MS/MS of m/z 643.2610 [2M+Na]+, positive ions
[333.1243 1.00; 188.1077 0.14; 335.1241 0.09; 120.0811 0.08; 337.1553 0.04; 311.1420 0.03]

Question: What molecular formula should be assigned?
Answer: C15H22N2O3S
Question: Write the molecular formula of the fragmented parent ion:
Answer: C30H44N4NaO6S2+
Question: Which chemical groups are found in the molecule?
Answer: amide, sulfonamide, benzene ring
Question: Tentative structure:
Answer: CC(C)NS(=O)(=O)Cc1ccccc1CNC(=O)C1CC1
Question: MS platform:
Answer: Bruker timsTOF Pro 2
Question: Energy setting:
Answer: 40 eV
Question: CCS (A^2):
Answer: 240.8
